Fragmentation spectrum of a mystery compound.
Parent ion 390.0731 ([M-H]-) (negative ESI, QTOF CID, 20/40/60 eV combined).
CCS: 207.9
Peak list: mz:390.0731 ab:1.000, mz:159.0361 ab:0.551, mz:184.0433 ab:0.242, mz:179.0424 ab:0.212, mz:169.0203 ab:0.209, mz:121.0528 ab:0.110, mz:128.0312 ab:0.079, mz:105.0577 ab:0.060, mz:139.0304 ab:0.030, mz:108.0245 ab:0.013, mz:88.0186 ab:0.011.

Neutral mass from [M-H]-: 390.0731 + 1.0073 = 391.0804 Da.
Formula: C18H15F2N3O3S, +0.4 ppm, RDBE 12 (one of 170 candidates at 10 ppm).
Assign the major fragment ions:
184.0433 C8H10NO2S-, loss of C10H4F2N2O
179.0424 C9H5F2N2-, loss of C9H9NO3S
169.0203 C10H2FN2-, loss of C8H12FNO3S
159.0361 C9H4FN2-, loss of C9H10FNO3S
139.0304 C9H3N2-, loss of C9H11F2NO3S
Fragment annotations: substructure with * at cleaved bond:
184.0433 *Nc1ccc(S(C)(=O)=O)cc1C
179.0424 *c1cnn(-c2ccc(F)cc2F)c1
We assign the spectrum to 1-(2,4-difluorophenyl)-N-(4-methanesulfonyl-2-methylphenyl)-1H-pyrazole-4-carboxamide, formula C18H15F2N3O3S, SMILES Cc1cc(S(C)(=O)=O)ccc1NC(=O)c1cnn(-c2ccc(F)cc2F)c1.
